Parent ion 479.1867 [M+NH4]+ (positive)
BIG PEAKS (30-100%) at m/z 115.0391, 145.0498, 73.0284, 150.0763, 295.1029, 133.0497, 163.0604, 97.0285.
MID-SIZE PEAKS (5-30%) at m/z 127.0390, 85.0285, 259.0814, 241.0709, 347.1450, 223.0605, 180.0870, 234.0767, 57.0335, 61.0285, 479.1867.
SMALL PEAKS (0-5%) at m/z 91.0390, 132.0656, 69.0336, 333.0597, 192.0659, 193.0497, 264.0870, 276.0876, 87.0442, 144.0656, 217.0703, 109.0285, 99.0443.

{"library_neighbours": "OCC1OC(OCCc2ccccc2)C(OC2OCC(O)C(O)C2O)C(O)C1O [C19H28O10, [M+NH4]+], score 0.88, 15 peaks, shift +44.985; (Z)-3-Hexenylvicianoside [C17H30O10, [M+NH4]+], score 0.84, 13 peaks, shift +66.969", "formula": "C19H27NO12", "fragments": "145.0498 C6H9O4+, 115.0391 C5H7O3+, 73.0284 C3H5O2+", "np_class": "Shikimates and Phenylpropanoids > Phenylethanoids (C6-C2) > Phenylethanoids", "groups": "alcohol; nitro; glycoside; benzene ring", "smiles": "O=[N+]([O-])CCc1ccc(OC2OC(COC3OCC(O)C(O)C3O)C(O)C(O)C2O)cc1", "name": "Thalictricoside", "instrument": "Orbitrap ID-X", "collision_energy": "20% (normalized)"}
